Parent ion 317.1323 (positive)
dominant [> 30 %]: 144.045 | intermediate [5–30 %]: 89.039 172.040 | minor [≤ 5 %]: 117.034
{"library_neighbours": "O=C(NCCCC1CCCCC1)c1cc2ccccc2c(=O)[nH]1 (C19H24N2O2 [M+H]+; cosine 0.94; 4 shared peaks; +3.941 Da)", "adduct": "[M+H]+", "candidate_formulas": "C15H14F2N6 (+0.7 ppm), C11H19F3N2O5 (+1.3 ppm), C17H20N2O2S (+1.5 ppm), C11H23Cl2FN4O (+5.5 ppm), C10H17FN8OS (+6.4 ppm); 52 CHNOPSFCl formulas within 10 ppm", "formula": "C17H20N2O2S", "smiles": "[nH]1c(C(=O)N2CCSC(C(C)C)C2)cc2ccccc2c1=O", "name": "3-[2-(propan-2-yl)thiomorpholine-4-carbonyl]-1,2-dihydroisoquinolin-1-one", "instrument": "Bruker timsTOF Pro 2", "collision_energy": "40 eV", "ccs": "173.4"}
